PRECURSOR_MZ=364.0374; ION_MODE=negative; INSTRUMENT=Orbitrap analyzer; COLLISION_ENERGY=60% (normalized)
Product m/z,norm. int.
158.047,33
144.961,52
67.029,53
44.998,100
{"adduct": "[M+HCOO]-", "formula": "C14H11Cl2N5", "precursor_ion": "C15H12Cl2N5O2-", "fragments": "158.047 C7H4N5-; 67.029 C3H3N2-", "groups": "benzene ring; imidazole; pyrimidine; aryl chloride", "smiles": "Clc1ccc(CNc2cc(-n3ccnc3)ncn2)c(Cl)c1", "name": "N-[(2,4-dichlorophenyl)methyl]-6-(1H-imidazol-1-yl)pyrimidin-4-amine"}
